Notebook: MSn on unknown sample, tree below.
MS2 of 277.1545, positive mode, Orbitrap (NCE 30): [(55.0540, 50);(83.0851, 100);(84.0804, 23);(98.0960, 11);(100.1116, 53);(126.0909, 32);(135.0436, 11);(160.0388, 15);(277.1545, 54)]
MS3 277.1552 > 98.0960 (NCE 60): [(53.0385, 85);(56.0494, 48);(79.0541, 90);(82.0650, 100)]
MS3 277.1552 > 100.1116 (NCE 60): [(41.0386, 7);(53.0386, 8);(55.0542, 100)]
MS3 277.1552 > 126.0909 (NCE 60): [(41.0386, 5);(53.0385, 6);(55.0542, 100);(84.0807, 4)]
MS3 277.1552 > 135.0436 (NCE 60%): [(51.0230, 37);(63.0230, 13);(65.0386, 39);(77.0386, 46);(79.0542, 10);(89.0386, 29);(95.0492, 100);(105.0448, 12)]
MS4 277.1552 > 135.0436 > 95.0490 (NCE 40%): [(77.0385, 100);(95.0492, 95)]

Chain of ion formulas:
C15H21N2O3+ -(C9H9NO3)-> C6H12N+
C15H21N2O3+ -(C9H7NO3)-> C6H14N+
C15H21N2O3+ -(C8H9NO2)-> C7H12NO+
C15H21N2O3+ -(C7H14N2O)-> C8H7O2+ -(C2O)-> C6H7O+
- Ionized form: [M+H]+
- Proposed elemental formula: C15H20N2O3
- Structure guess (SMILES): CC1(C)CCCN1C(=O)NCc1cccc(C(=O)O)c1
